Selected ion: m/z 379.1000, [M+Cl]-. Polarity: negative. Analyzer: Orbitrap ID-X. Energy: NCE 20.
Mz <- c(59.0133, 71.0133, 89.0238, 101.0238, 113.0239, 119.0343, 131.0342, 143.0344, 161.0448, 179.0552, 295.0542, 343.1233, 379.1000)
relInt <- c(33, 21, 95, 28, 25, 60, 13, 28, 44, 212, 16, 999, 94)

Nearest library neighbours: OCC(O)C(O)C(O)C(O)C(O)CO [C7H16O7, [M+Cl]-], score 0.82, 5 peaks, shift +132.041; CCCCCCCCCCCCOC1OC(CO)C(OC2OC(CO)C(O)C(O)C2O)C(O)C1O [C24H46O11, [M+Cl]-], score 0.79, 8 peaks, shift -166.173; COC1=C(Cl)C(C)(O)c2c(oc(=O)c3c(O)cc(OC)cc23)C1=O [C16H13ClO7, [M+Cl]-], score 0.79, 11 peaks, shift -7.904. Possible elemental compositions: C17H20N4O2S (-0.3 ppm), C12H21ClN8S (+2.2 ppm), C12H24O11 (-3.7 ppm), C14H27ClFO4P (-3.9 ppm), C18H21N2O3P (+4.7 ppm); 33 CHNOPSFCl formulas within 5 ppm. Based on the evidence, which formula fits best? C12H24O11. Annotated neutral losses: ClH (hydrogen chloride) to 343.1233. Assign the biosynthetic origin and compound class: Carbohydrates / Saccharides. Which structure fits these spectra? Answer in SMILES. OCC(O)C(O)C(OC1OC(CO)C(O)C(O)C1O)C(O)CO. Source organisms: Helianthus annuus.
